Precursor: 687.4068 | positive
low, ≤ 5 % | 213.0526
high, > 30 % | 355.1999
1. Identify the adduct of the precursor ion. [2M+Na]+
2. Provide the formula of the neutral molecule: C19H28N2O3
3. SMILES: COC(=O)c1ccccc1CCC(=O)N1CCCN(C(C)C)CC1
4. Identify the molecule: methyl 2-{3-oxo-3-[4-(propan-2-yl)-1,4-diazepan-1-yl]propyl}benzoate
5. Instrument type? Bruker timsTOF Pro 2
6. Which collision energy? 20/40/60 eV combined
7. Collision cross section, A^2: 264.6
